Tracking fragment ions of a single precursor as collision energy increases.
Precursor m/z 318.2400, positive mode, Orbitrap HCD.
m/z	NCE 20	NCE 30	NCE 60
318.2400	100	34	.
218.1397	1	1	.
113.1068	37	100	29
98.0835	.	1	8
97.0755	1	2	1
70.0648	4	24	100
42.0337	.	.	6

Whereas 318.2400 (C16H28N7+) is the most intense fragment under gentle conditions, 70.0648 (C4H8N+) prevails under harsh ones.
Q: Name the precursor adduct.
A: [M+H]+
Q: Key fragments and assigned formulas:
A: 113.1068 C6H13N2+, 70.0648 C4H8N+
Q: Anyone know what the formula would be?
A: C16H27N7
Q: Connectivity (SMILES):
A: C1CN(C)CCN1Cc1nc2nc(C)cc(N(CC)CC)n2n1
Q: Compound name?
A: N,N-DIETHYL-5-METHYL-2-[(4-METHYLPIPERAZIN-1-YL)METHYL]-[1,2,4]TRIAZOLO[1,5-A]PYRIMIDIN-7-AMINE
